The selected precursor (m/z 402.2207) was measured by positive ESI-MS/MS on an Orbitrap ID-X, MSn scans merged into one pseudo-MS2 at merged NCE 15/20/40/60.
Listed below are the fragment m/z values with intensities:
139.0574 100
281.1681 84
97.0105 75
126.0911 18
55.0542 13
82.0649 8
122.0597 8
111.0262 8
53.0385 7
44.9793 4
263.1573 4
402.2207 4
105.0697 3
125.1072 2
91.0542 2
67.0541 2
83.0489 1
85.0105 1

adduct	[M+H]+
precursor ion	C22H32N3O2S+
formula	C22H31N3O2S
class	Piperidines / N-acylpiperidines
smiles	Cc1cc(C)c(C(=O)N2CCC(CC(=O)NC(c3cccs3)C(C)C)CC2)[nH]1
name	2-[1-(3,5-DIMETHYL-1H-PYRROLE-2-CARBONYL)PIPERIDIN-4-YL]-N-[2-METHYL-1-(THIOPHEN-2-YL)PROPYL]ACETAMIDE
